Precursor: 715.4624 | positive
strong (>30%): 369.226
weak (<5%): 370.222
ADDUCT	[2M+Na]+
NEUTRAL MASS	346.2369
FORMULA	C19H30N4O2
FRAGMENTS	369.226 C19H30N4NaO2+
INSTRUMENT	Bruker timsTOF Pro 2
COLLISION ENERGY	40 eV
CCS	257.4
